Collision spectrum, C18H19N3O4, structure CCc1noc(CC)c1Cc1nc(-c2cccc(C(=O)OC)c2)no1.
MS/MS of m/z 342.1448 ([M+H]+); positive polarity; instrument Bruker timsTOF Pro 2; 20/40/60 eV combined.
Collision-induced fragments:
75.0237 5 C6H3+
77.0392 5 C6H5+
82.0658 3 C5H8N+
90.0346 12 C6H4N+
92.0261 2
103.0186 8 C7H3O+
110.0608 24 C6H8NO+
117.0454 18 C7H5N2+
119.0134 10 C7H3O2+
120.0211 10
135.0448 22 C8H7O2+
138.0920 15 C8H12NO+
145.0405 58 C8H5N2O+
203.0461 23 C10H7N2O3+
310.1196 38 C17H16N3O3+
342.1454 100 C18H20N3O4+
CCS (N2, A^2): 186.2
